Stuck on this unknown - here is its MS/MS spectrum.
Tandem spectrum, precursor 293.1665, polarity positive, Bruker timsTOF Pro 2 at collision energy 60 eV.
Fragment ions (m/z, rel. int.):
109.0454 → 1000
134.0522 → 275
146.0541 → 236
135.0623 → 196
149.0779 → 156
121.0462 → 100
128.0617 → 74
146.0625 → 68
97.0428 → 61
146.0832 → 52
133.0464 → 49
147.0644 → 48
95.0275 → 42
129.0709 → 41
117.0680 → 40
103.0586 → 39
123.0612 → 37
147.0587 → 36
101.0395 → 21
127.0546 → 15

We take [M+H]+, so the intact neutral weighs 293.1665 - 1.0073 = 292.1592 Da.
Of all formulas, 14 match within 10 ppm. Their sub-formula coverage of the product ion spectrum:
C9H21FN8S -0.6 ppm, 45%
C16H21FN2O2 +1.8 ppm, 79%
C16H24N2OS -5.9 ppm, 17%
C9H18F2N8O +7.1 ppm, 59%
C13H25FN2O2S -9.8 ppm, 21%
The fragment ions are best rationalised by C16H21FN2O2 (delta +1.8 ppm, RDBE 7).
Consistent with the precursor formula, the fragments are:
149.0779 C10H10F+, loss of C6H12N2O2
146.0541 C10H7F+, loss of C6H15N2O2
135.0623 C9H8F+, loss of C7H14N2O2
133.0464 C9H6F+, loss of C7H16N2O2
128.0617 C10H8+, loss of C6H14FN2O2
123.0612 C8H8F+, loss of C8H14N2O2
121.0462 C8H6F+, loss of C8H16N2O2
109.0454 C7H6F+, loss of C9H16N2O2; fluorobenzyl
Assigned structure NC1CCN(C(=O)C2(c3cccc(F)c3)CCOCC2)C1; molecular formula C16H21FN2O2.
